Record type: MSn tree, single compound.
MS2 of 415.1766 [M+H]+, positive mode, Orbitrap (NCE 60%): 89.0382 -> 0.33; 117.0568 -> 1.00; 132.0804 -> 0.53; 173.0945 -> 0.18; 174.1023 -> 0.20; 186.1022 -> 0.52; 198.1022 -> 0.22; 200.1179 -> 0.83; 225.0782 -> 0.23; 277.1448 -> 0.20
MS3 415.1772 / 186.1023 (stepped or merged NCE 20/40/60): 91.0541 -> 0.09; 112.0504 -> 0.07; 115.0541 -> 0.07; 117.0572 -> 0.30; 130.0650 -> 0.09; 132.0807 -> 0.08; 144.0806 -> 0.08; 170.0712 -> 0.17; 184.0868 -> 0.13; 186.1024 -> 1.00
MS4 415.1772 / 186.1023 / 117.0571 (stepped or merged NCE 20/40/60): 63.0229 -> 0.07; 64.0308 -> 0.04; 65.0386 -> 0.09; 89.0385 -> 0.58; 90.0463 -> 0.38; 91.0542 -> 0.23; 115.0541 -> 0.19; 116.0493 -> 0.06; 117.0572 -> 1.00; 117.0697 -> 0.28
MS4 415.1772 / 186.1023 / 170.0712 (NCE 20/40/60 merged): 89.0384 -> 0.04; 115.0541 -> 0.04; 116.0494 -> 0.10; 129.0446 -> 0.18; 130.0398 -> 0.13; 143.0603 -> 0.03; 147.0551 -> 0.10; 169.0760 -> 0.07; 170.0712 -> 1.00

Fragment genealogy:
C24H23N4O3+, minus C13H11NO3 gives C11H12N3+, minus CH4 gives C10H8N3+
Elemental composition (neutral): C24H22N4O3
Proposed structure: c1(C(=O)N2CCN(c3nccn3-c3ccc(C)cc3)CC2)cc(=O)c2ccccc2o1
